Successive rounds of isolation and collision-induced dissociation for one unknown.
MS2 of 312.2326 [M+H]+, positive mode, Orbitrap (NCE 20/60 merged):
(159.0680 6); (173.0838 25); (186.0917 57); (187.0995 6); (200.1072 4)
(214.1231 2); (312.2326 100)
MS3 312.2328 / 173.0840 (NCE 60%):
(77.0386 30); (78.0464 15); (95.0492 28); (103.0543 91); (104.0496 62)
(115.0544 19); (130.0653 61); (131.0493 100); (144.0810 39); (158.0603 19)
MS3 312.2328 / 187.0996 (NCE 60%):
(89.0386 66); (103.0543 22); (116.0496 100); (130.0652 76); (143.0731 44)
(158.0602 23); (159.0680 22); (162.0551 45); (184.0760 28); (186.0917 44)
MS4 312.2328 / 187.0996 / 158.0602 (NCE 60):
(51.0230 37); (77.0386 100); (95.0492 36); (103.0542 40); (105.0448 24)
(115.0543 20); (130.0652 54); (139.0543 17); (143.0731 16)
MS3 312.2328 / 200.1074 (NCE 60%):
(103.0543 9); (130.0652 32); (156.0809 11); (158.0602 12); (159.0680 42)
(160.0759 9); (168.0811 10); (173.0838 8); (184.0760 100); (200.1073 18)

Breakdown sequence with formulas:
C21H30NO+, minus C10H19 gives C11H11NO+
C21H30NO+, minus C9H17 gives C12H13NO+, minus C2H5 gives C10H8NO+
C21H30NO+, minus C8H16 gives C13H14NO+
{"formula": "C21H29NO", "name": "(Z)-1-Methyl-2-(undec-6-enyl)quinolin-4(1H)-one", "smiles": "CCCCC=CCCCCCc1cc(=O)c2ccccc2n1C"}
